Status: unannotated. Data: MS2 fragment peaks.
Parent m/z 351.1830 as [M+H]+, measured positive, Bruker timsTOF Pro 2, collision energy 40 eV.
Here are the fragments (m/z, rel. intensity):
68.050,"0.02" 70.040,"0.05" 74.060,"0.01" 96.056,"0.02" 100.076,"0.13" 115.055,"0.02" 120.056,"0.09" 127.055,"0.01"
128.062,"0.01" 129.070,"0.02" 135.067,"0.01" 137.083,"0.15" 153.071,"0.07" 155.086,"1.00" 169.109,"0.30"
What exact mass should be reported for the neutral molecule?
350.1743
What's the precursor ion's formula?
C20H23N4O2+
Top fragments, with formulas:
169.109 C7H13N4O+, 155.086 C12H11+, 153.071 C12H9+, 137.083 C6H9N4+, 120.056 C6H6N3+, 100.076 C5H10NO+, 70.040 C2H4N3+
Assign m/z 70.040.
C2H4N3+
The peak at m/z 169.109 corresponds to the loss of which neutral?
C13H10O
Chemical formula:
C20H22N4O2
Degrees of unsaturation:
12
Please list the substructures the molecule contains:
amide, methoxy, benzene ring, pyrrolidine
Suggested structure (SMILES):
c1cc2ccccc2cc1C(C)C(=O)N1CC(OC)CC1c1ncn[nH]1
